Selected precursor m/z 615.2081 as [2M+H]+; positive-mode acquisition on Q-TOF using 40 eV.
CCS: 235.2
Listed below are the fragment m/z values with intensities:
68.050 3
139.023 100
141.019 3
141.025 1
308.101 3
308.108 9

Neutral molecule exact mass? 307.0991. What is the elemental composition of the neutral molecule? C14H17N3O3S. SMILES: c1(C)cc(C(=O)N2CC(O)CC2c2nc(C)no2)c(C)s1. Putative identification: (3S,5R)-1-(2,5-dimethylthiophene-3-carbonyl)-5-(3-methyl-1,2,4-oxadiazol-5-yl)pyrrolidin-3-ol.
